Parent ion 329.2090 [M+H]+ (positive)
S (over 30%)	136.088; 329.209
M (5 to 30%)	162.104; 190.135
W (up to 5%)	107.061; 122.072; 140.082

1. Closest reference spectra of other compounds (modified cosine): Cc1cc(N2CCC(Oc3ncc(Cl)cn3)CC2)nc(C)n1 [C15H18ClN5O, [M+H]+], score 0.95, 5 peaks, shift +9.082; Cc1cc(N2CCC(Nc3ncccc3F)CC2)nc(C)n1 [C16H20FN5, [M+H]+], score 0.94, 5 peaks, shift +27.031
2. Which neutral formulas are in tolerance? C17H24N6O (+1.7 ppm), C22H26F2 (+4.5 ppm), C19H33ClS (+7.8 ppm), C16H31F3OS (-9.3 ppm); 26 CHNOPSFCl formulas within 10 ppm
3. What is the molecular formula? C17H24N6O
4. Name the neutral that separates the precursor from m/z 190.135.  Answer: C6H9N3O
5. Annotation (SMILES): CCc1cc(N2CCC(Nc3cc(C)nc(CO)n3)CC2)ncn1
6. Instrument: Bruker timsTOF Pro 2
7. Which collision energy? 20/40/60 eV combined
8. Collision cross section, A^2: 178.5
